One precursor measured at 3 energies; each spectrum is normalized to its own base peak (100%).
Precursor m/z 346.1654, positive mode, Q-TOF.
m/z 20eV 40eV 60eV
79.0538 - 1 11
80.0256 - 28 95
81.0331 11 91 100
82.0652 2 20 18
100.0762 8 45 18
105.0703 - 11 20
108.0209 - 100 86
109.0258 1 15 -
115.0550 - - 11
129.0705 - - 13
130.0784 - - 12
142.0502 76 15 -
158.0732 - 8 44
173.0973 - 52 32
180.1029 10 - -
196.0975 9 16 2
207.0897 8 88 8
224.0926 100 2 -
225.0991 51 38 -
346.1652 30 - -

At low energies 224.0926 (C11H14NO4+) dominates the spectrum; 81.0331 (C5H5O+) does so at high energies.
{"adduct": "[M+H]+", "fragments": "225.0991 C11H15NO4+, 224.0926 C11H14NO4+, 207.0897 C11H13NO3+, 196.0975 C10H14NO3+, 180.1029 C10H14NO2+, 173.0973 C12H13O+, 158.0732 C11H10O+, 142.0502 C6H8NO3+", "formula": "C19H23NO5", "smiles": "Cc1ccc(OCc2ccc(C(=O)N3CC(O)CC3CO)o2)c(C)c1"}
